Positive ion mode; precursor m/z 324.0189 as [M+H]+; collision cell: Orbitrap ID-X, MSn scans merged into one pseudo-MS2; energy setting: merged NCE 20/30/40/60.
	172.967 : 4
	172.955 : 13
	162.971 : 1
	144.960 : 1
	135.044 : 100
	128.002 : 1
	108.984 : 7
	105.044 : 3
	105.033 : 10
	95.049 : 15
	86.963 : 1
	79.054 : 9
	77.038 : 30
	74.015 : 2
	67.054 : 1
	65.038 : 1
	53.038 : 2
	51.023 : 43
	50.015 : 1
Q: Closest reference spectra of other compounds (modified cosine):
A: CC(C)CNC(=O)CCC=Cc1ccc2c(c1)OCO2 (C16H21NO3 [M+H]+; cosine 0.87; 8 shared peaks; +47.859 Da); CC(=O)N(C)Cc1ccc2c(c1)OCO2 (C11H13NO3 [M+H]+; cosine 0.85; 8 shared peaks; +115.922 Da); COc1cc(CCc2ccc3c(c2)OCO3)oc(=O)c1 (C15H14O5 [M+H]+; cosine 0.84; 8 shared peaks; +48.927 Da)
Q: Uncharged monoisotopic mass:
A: 323.0116
Q: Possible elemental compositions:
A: C15H11Cl2NO3 (+0.1 ppm), C6H13Cl2FN5O3P (-0.3 ppm), C14H2F5N3O (-0.6 ppm), C11H3F2N5O5 (+4.3 ppm), C7H9ClF3N3O6 (-4.9 ppm); 40 CHNOPSFCl formulas within 5 ppm
Q: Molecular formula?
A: C15H11Cl2NO3
Q: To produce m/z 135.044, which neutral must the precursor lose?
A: C7H5Cl2NO
Q: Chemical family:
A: Benzenoids > Benzene and substituted derivatives > Benzoic acids and derivatives
Q: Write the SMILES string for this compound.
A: O=C(NCc1ccc2c(c1)OCO2)c1c(Cl)cccc1Cl
Q: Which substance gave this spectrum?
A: Alda-1
